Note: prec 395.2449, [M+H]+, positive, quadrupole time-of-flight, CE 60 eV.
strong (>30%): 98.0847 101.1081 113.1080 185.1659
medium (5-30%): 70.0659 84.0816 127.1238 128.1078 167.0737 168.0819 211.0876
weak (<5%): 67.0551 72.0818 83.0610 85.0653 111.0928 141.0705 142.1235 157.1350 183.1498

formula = C23H30N4O2
smiles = CC1CN(C2CCOCC2)CCN1C(=O)NCc1cccc(-c2cccnc2)c1
name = (2S)-2-methyl-4-(oxan-4-yl)-N-{[3-(pyridin-3-yl)phenyl]methyl}piperazine-1-carboxamide
